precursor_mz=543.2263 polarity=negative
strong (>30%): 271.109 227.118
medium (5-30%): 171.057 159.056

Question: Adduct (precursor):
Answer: [2M-H]-
Question: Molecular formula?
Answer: C15H16N2O3
Question: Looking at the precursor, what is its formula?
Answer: C30H31N4O6-
Question: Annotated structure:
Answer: O=C(O)C1CCCN(C(=O)c2ccc3[nH]ccc3c2)C1
Question: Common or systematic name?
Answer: 1-(1H-indole-5-carbonyl)piperidine-3-carboxylic acid
Question: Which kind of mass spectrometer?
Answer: Bruker timsTOF Pro 2
Question: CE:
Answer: 20/40/60 eV combined
Question: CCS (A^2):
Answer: 223.2
